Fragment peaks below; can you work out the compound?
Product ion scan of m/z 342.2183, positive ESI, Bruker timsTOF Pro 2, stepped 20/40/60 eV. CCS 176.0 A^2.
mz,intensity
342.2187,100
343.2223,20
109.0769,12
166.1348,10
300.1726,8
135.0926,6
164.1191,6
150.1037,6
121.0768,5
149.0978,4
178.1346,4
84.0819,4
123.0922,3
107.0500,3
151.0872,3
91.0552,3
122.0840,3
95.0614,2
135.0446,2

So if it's [M+H]+, the molecule itself is 342.2183 - 1.0073 = 341.2110 Da.
Formula: C20H27N3O2, +2.0 ppm, RDBE 9 (one of 30 candidates at 10 ppm).
The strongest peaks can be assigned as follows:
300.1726 C17H22N3O2+, loss of propene (C3H6)
166.1348 C9H16N3+, loss of C11H12O2
164.1191 C9H14N3+, loss of C11H14O2
150.1037 C8H12N3+, loss of C12H16O2
135.0926 C8H11N2+, loss of C12H17NO2
121.0768 C7H9N2+, loss of C13H19NO2
109.0769 C6H9N2+, loss of C14H19NO2
Structural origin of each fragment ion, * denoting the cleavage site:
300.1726 *c1ccc(OCC(=O)N2CCC(c3cnn(C)c3)CC2)cc1
166.1348 *N1CCC(c2cnn(C)c2)CC1
164.1191 *N1CCC(c2cnn(C)c2)CC1
150.1037 *N1CCC(c2cnn(*)c2)CC1
These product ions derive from CC(C)c1ccc(OCC(=O)N2CCC(c3cnn(C)c3)CC2)cc1, molecular formula C20H27N3O2.
